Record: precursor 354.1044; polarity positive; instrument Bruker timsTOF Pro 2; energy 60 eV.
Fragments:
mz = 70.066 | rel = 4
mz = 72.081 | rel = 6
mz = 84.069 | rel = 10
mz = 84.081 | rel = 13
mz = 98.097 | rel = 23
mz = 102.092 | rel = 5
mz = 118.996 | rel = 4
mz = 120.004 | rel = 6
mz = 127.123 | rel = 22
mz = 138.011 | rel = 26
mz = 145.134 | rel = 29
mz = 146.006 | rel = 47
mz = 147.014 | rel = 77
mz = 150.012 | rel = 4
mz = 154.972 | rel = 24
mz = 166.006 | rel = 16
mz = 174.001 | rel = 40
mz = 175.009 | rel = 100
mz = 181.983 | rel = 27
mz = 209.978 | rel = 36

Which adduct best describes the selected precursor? [M+H]+. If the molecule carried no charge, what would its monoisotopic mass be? 353.0965. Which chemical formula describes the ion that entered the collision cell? C16H21ClN3O2S+. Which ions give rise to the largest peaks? 209.978 C9H5ClNOS+; 174.001 C9H4NOS+; 147.014 C8H5NS+; 146.006 C8H4NS+; 145.134 C7H17N2O+. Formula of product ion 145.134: C7H17N2O+. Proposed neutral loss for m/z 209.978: C7H16N2O. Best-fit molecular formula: C16H20ClN3O2S. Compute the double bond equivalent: 8. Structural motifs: amide; alcohol; tertiary amine; piperazine; thiophene; aryl chloride. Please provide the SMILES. CC(O)CN1CCN(C(=O)c2c[nH]cc2-c2ccc(Cl)s2)CC1.
